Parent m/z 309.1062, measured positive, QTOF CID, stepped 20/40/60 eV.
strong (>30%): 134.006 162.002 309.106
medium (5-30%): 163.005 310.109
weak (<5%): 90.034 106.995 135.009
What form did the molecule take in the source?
[M+H]+
So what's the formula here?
C18H16N2OS
Compound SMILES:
O=C(c1cccc2scnc12)N1CCC(c2ccccc2)C1
